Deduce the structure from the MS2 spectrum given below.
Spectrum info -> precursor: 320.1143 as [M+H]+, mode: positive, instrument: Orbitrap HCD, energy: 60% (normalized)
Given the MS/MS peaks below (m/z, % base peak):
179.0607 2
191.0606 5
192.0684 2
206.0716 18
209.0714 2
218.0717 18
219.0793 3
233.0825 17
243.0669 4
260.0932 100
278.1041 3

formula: C17H13N5O2
smiles: COC(=O)c1cc2c([nH]c3ccccc32)c(-c2ccnc(N)n2)n1
